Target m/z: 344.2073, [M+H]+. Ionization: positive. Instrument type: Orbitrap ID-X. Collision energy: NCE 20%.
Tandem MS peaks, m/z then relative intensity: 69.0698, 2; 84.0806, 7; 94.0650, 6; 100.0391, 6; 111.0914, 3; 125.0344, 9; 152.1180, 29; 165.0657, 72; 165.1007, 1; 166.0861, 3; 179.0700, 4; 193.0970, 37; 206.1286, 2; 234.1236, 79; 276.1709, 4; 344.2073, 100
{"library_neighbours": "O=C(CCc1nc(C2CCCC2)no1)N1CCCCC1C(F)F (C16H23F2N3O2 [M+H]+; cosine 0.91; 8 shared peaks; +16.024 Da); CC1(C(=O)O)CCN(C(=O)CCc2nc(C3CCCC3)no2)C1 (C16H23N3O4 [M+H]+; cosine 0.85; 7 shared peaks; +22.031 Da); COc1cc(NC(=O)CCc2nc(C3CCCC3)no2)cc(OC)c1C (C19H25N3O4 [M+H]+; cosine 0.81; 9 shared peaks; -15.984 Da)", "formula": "C18H25N5O2", "diagnostic_ions": "84.0806 = tetrahydropyridinium (piperidine type)", "rdbe": "9", "groups": "amide, piperidine, pyrazole", "smiles": "c1ccnn1C1CCN(C(=O)CCc2nc(C3CCCC3)no2)CC1"}
